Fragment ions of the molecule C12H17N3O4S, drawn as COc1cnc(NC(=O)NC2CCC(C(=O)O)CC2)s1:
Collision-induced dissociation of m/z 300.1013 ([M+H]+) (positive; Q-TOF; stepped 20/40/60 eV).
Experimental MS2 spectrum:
masses: [131.028,116.004,88.009,300.102,157.007,133.024,144.102,89.007,81.070,126.092,118.000]
heights: [1.000,0.462,0.268,0.190,0.061,0.060,0.057,0.053,0.037,0.029,0.024]
ann: ["C4H7N2OS+","C3H4N2OS+","C2H4N2S+","C12H18N3O4S+","C5H5N2O2S+",null,"C7H14NO2+",null,"C6H9+","C7H12NO+",null]
CCS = 164.4
